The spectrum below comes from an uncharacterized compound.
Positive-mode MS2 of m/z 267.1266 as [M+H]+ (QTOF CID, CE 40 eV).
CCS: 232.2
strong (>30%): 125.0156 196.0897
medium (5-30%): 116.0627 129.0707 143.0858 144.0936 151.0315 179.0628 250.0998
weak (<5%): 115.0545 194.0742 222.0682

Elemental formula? C14H19ClN2O. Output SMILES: O=C(CCN)N1CCCC1Cc1ccccc1Cl.
